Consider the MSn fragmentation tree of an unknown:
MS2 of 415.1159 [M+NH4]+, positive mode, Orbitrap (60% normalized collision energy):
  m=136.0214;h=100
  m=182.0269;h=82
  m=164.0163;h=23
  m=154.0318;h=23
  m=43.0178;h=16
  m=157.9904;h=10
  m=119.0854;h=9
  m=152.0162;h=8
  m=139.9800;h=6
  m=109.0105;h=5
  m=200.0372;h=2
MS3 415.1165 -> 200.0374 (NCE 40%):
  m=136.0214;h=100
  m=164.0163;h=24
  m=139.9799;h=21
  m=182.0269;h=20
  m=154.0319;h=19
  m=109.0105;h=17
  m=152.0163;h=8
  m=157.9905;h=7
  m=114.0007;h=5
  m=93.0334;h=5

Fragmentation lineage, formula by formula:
C17H23N2O8S+ -(C9H13NO5)-> C8H10NO3S+
Formula	C17H19NO8S
Smiles	Cc1oc(=O)oc1COC(=O)C1=C(C2CCCO2)SC2C(C(C)O)C(=O)N12
Name	Faropenem daloxate
